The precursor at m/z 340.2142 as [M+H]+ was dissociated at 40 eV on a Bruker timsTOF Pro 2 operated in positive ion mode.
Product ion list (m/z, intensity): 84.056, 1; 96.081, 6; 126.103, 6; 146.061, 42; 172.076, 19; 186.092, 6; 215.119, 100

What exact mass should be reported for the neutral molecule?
339.2059
Best-fit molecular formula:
C19H25N5O
Report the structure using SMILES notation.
CCCn1c(C)nnc1CN1CCCC(c2nc3ccccc3o2)C1
